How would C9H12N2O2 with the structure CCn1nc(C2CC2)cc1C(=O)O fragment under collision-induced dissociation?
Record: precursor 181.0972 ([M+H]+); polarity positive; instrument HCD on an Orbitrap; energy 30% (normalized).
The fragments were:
77.0385 4
79.0542 2
95.0491 6
109.0760 5 C6H9N2+
135.0553 62 C7H7N2O+
137.1073 4 C8H13N2+
153.0658 100 C7H9N2O2+
163.0866 2 C9H11N2O+
181.0972 23 C9H13N2O2+
